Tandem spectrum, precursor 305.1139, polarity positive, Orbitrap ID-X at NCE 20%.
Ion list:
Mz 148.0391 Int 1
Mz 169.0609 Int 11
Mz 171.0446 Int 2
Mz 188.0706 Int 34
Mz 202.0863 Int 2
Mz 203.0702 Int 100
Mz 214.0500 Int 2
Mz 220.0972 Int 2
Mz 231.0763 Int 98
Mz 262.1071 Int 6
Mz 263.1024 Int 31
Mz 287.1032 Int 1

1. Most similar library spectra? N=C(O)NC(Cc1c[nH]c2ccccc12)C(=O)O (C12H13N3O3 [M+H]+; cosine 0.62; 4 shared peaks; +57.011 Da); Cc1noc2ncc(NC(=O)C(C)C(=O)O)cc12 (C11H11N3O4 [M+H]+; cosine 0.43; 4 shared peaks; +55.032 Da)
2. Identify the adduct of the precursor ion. [M+H]+
3. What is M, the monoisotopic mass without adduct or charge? 304.1059
4. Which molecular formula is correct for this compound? C15H16N2O5
5. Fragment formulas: 263.1024 C13H15N2O4+; 262.1071 C14H16NO4+; 231.0763 C12H11N2O3+; 203.0702 C12H11O3+; 188.0706 C11H10NO2+; 169.0609 C7H9N2O3+
6. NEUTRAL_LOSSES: C2H2O (ketene) to 263.1024, CHNO (isocyanic acid) to 262.1071
7. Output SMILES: c12ccccc1C1C(C(=O)OC)C(C)(NC(=O)N1C(C)=O)O2
8. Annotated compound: (Chimeric precursor selection)
